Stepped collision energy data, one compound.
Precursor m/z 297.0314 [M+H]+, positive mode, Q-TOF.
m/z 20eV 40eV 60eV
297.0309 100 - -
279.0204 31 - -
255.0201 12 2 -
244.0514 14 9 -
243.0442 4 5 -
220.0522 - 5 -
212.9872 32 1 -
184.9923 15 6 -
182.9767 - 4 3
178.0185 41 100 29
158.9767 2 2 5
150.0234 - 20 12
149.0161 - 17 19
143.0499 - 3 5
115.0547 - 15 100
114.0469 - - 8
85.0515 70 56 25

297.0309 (C12H11Cl2N4O+) dominates at low energy and 115.0547 (C9H7+) at high energy.
Peak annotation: 279.0204 C12H9Cl2N4+; 255.0201 C10H9Cl2N4+; 244.0514 C12H9ClN4+; 212.9872 C10H7Cl2O+; 184.9923 C9H7Cl2+; 150.0234 C9H7Cl+; 149.0161 C9H6Cl+; 115.0547 C9H7+. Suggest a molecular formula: C12H10Cl2N4O. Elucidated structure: O=C(Nc1nnc[nH]1)C1CC1c1ccc(Cl)c(Cl)c1. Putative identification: 2-(3,4-dichlorophenyl)-N-(4H-1,2,4-triazol-3-yl)cyclopropane-1-carboxamide.
